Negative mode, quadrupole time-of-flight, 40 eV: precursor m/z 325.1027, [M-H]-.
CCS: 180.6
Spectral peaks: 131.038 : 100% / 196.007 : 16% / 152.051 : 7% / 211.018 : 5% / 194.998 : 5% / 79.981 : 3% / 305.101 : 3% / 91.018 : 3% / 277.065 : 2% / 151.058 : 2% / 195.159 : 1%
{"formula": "C15H19FN2O3S", "groups": "amide, sulfonamide, benzene ring, aryl fluoride", "smiles": "CC(=O)Nc1cc(S(=O)(=O)NC2CC2C2CCC2)ccc1F", "name": "rac-N-(5-{[(1R,2S)-2-cyclobutylcyclopropyl]sulfamoyl}-2-fluorophenyl)acetamide"}
